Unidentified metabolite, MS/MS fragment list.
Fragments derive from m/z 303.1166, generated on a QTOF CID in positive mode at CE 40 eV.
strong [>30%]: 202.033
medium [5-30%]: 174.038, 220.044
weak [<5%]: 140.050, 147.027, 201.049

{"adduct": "[M+H]+", "formula": "C16H18N2O2S", "smiles": "OC1CCC(NC(=O)c2csc(-c3ccccc3C)n2)C1", "name": "N-[(1S,3R)-3-hydroxycyclopentyl]-2-(2-methylphenyl)-1,3-thiazole-4-carboxamide"}
